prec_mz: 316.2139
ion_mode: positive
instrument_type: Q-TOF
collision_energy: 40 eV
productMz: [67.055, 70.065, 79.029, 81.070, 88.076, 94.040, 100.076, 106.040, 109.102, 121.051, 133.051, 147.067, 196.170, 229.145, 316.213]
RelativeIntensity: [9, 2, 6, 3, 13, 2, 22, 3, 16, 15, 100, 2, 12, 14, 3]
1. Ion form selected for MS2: [M+H]+
2. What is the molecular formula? C17H25N5O
3. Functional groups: tertiary amine; aniline nitrogen; nitrile; morpholine
4. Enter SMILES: N#Cc1nccnc1NCC1(CN2CCOCC2)CCCCC1
